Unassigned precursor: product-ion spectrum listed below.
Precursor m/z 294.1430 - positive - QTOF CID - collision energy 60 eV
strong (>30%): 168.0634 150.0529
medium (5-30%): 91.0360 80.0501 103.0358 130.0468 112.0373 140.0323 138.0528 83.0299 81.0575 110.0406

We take [M+H]+, so the intact neutral weighs 294.1430 - 1.0073 = 293.1357 Da.
Mass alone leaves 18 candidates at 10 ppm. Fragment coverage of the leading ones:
C12H18F3N3O2 +2.1 ppm, 100%
C10H15N9O2 +2.9 ppm, 96%
C10H23N5OS2 +4.5 ppm, 82%
C9H19N5O6 +7.5 ppm, 93%
Highest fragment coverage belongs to C12H18F3N3O2, which deviates by +2.1 ppm and has RDBE 4.
Peak-by-peak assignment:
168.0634 C6H9F3NO+, loss of C6H10N2O
150.0529 C6H7F3N+, loss of C6H12N2O2
140.0323 C4H5F3NO+, loss of C8H14N2O
130.0468 C6H6F2N+, loss of C6H13FN2O2
112.0373 C3H5F3N+, loss of C9H14N2O2
103.0358 C5H5F2+, loss of C7H14FN3O2
91.0360 C4H5F2+, loss of C8H14FN3O2
Solution: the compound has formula C12H18F3N3O2 and SMILES CC(C)(C)c1noc(CN2CCC(O)(C(F)(F)F)C2)n1.
